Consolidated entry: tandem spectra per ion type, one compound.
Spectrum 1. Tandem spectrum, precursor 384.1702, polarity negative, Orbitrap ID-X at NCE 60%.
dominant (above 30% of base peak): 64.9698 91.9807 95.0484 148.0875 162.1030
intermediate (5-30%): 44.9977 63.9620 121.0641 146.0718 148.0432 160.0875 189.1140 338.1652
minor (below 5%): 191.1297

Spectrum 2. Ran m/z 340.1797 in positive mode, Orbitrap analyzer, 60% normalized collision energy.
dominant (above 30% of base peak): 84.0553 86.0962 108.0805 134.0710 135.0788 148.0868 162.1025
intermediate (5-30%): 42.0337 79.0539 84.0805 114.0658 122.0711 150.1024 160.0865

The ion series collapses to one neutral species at 339.1720 from 384.1702 as [M+HCOO]-, 339.1724 from 340.1797 as [M+H]+.
Question: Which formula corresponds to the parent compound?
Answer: C15H25N5O2S
Question: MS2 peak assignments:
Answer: from the [M+HCOO]- precursor, 162.1030 C9H12N3-, 148.0875 C8H10N3-, 95.0484 C4H5N3-, 91.9807 CH2NO2S-, 64.9698 HO2S-
Question: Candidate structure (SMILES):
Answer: Cc1nc(C2CN(S(=O)(=O)N3CCCCC3)CC2C2CC2)n[nH]1
